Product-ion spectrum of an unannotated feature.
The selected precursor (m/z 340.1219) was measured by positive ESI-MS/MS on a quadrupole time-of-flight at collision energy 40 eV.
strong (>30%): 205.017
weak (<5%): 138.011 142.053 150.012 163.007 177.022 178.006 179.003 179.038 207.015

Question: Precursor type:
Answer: [M+H]+
Question: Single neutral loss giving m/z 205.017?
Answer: C9H13N
Question: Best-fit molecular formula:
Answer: C19H18ClN3O
Question: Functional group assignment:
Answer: amide, benzene ring, pyrazole, aryl chloride
Question: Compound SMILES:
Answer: CCc1cccc(C)c1NC(=O)c1cnn(-c2ccc(Cl)cc2)c1
Question: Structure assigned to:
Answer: 1-(4-chlorophenyl)-N-(2-ethyl-6-methylphenyl)-1H-pyrazole-4-carboxamide
